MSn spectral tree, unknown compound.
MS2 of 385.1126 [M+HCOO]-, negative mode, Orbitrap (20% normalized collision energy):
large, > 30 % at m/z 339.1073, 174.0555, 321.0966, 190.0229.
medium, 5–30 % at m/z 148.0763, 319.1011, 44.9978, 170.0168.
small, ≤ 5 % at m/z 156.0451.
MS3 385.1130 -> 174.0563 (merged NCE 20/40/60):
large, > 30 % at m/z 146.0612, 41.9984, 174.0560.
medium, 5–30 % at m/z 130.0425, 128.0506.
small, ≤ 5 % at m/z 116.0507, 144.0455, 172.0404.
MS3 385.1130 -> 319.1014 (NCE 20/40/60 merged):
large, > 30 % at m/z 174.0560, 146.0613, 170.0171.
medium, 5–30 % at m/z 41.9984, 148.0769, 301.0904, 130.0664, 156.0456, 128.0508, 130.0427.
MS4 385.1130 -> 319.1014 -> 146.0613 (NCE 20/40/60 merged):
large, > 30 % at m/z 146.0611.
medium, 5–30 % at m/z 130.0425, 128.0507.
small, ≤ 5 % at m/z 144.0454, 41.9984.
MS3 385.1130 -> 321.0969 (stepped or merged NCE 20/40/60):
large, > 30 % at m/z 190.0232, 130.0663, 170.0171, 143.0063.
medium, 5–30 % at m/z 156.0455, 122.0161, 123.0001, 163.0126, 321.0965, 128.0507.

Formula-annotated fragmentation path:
C16H16F3N4O4- -(C6H8F3N3O2)-> C10H8NO2-
C16H16F3N4O4- -(CH3FO2)-> C15H13F2N4O2- -(C6H5F2N3O)-> C9H8NO-
C16H16F3N4O4- -(CH4O3)-> C15H12F3N4O-
1. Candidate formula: C15H15F3N4O2
2. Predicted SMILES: O=C(Nc1cnn(CC(F)(F)F)c1)NC1c2ccccc2CC1O
